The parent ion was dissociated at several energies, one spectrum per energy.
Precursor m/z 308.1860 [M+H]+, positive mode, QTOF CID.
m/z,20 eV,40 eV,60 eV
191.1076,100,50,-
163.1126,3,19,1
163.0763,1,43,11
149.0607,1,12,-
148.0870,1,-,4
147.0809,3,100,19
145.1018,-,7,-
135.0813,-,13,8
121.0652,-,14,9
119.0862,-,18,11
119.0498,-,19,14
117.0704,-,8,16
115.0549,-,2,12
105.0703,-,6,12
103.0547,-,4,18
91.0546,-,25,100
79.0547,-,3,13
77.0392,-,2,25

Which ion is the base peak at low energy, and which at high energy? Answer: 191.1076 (C12H15O2+) and 91.0546 (C7H7+), respectively.
1. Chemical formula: C17H25NO4
2. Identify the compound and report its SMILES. CCCN(CC(=O)O)Cc1cc2c(cc1OCC)CC(C)O2
